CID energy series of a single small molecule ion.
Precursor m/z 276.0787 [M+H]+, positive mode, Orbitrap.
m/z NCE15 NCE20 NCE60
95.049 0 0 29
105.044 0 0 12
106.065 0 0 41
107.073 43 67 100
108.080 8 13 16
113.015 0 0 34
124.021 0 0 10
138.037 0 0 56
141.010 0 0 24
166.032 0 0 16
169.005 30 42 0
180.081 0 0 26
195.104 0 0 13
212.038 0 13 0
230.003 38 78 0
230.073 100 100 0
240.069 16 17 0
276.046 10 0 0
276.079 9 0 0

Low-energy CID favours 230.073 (C14H13ClN+), whereas high-energy CID favours 107.073 (C7H9N+).
Formula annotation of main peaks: 230.073 C14H13ClN+, 212.038 C14H9Cl+, 195.104 C14H13N+, 180.081 C13H10N+, 169.005 C8H6ClO2+, 141.010 C7H6ClO+, 113.015 C6H6Cl+, 108.080 C7H10N+. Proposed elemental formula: C15H14ClNO2. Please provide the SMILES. c1(Cl)ccc(C(Nc2ccccc2C)C(=O)O)cc1. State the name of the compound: (4-Chloro-phenyl)-o-tolylamino-acetic acid.
